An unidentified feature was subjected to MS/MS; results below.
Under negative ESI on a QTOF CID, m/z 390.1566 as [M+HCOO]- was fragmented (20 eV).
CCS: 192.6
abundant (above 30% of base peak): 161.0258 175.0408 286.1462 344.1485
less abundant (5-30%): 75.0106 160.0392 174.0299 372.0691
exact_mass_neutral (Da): 345.1576. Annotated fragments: 344.1485 C19H22NO5-, 286.1462 C17H20NO3-, 161.0258 C9H5O3-. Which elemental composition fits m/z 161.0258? C9H5O3-. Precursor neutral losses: CH2O2 (formic acid from the adduct) to 344.1485. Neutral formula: C19H23NO5. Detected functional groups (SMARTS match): amide, alcohol, benzene ring. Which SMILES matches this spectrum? O=C(COc1ccc2ccc(=O)oc2c1)NCCCC1CCCC1O.
